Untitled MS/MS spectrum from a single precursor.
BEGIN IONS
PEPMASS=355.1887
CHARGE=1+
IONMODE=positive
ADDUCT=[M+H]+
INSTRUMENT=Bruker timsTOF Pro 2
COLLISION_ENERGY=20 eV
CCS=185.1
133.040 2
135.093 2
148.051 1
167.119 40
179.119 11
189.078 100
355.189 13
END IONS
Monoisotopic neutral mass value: 354.1804
Proposed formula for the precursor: C18H23N6O2+
Name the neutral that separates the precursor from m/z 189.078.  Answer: C9H14N2O
State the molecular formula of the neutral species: C18H22N6O2
Detected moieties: pyridine; pyrazole
Any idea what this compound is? 3-(3-methyl-1,2,4-oxadiazol-5-yl)-N-{[(2R,3S)-2-(1-methyl-1H-pyrazol-4-yl)oxan-3-yl]methyl}pyridin-2-amine
Connectivity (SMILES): Cc1noc(-c2cccnc2NCC2CCCOC2c2cnn(C)c2)n1
